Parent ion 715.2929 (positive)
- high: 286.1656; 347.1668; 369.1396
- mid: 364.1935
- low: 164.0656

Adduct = [2M+Na]+
Formula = C18H22N2O5
Instrument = Bruker timsTOF Pro 2
Collision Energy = 20 eV
Ccs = 240.5
